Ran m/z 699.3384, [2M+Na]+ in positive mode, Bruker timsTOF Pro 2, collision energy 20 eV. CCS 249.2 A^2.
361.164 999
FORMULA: C19H22N4O2
PRECURSOR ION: C38H44N8NaO4+
FRAGMENTS: 361.164 C19H22N4NaO2+
